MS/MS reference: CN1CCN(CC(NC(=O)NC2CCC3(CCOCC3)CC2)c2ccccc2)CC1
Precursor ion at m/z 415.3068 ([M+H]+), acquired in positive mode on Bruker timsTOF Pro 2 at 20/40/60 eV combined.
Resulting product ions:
(105.070 14);(120.081 54)
(160.112 15);(203.155 51)
(220.181 10);(246.161 44)
(315.207 29);(415.309 100)
